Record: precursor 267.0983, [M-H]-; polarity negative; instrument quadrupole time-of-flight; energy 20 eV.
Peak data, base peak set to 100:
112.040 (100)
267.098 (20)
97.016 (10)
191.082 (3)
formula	C12H16N2O5
fragments	191.082 C10H11N2O2-, 112.040 C5H6NO2-
smiles	COCc1cc(C(=O)N2CCCCC2C(=O)O)no1
